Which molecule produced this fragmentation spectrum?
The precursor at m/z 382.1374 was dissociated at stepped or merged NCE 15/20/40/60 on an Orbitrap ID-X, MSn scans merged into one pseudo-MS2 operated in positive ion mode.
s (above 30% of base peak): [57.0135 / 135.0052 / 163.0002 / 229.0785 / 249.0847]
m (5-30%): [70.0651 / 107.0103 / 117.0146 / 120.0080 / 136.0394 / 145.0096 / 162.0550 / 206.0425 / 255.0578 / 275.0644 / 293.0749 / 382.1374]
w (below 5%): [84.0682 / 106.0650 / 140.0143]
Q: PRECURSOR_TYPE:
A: [M+H]+
Q: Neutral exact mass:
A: 381.1300
Q: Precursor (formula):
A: C18H19F3N3O3+
Q: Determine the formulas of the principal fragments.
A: 249.0847 C10H12F3N2O2+, 229.0785 C10H11F2N2O2+, 163.0002 C6H2F3O2+
Q: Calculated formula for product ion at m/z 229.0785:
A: C10H11F2N2O2+
Q: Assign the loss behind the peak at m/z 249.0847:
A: C8H7NO
Q: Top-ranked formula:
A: C18H18F3N3O3
Q: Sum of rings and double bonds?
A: 10
Q: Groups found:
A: amide; urea; benzene ring; piperazine; furan; trifluoromethyl
Q: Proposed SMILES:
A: Cc1ccc(NC(=O)N2CCN(C(=O)c3ccoc3C(F)(F)F)CC2)cc1
